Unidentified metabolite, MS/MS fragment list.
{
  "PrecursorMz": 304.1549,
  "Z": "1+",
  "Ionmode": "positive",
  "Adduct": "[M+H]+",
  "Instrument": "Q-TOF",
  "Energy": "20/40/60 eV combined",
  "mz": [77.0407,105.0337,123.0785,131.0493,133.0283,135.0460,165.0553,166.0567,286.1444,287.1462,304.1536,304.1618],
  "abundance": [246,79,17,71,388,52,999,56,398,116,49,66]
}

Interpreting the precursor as [M+H]+ gives M = 304.1549 - 1.0073, i.e. 303.1476 Da.
Candidates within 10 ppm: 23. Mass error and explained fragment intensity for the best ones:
C10H21N7O2S -0.4 ppm, 76%
C8H23FN5O4P +1.5 ppm, 76%
C17H21NO4 +1.9 ppm, 82%
C10H18FN7O3 +7.0 ppm, 74%
Of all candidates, C17H21NO4 explains the product ions best (+1.9 ppm, RDBE 8).
Identify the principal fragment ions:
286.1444 C17H20NO3+, loss of water (H2O)
165.0553 C9H9O3+, loss of C8H13NO
135.0460 C8H7O2+, loss of C9H15NO2; methylenedioxybenzyl or methoxybenzoyl
133.0283 C8H5O2+, loss of C9H17NO2
131.0493 C9H7O+, loss of C8H15NO3
105.0337 C7H5O+, loss of C10H17NO3; benzoyl
77.0407 C6H5+, loss of C11H17NO4; phenyl
Candidate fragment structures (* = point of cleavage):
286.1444 *C(=O)c1cc(CNC(=O)C2C3CCCCC32)ccc1OC
165.0553 *Cc1ccc(OC)c(C(=O)O)c1
105.0337 *c1ccc(OC)c(*)c1
The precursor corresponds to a C17H21NO4 species with structure COc1ccc(CNC(=O)C2C3CCCCC32)cc1C(=O)O.
Stereochemistry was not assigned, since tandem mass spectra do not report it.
